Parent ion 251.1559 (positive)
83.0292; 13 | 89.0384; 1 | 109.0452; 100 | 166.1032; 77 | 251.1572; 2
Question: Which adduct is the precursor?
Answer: [M+H]+
Question: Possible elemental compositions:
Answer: C14H19FN2O (+1.9 ppm), C17H18N2 (+6.5 ppm), C14H22N2S (-7.0 ppm), C7H16F2N8 (+8.1 ppm); 9 CHNOPSFCl formulas within 10 ppm
Question: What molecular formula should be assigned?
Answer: C14H19FN2O
Question: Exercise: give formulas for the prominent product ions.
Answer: 166.1032 C10H13FN+; 109.0452 C7H6F+
Question: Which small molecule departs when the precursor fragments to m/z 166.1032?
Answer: C4H7NO
Question: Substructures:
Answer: amide, primary amine, benzene ring, aryl fluoride
Question: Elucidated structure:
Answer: CCC(N)C(=O)N(Cc1cccc(F)c1)C1CC1
Question: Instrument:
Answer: Bruker timsTOF Pro 2
Question: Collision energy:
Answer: 20/40/60 eV combined
Question: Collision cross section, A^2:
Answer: 159.8
